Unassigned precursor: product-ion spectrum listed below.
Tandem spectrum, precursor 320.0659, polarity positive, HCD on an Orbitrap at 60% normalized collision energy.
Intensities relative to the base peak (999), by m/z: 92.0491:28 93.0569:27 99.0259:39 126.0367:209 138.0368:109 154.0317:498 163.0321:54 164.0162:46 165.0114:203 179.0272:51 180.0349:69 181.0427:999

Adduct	[M+H]+
Precursor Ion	C15H12F2N3OS+
Fragments	181.0427 C8H9N2OS+; 180.0349 C8H8N2OS+; 179.0272 C8H7N2OS+; 165.0114 C7H5N2OS+; 163.0321 C8H7N2S+
Formula	C15H11F2N3OS
Smiles	Fc1cccc(F)c1C=Nn1cnc2sc(C)c(C)c2c1=O
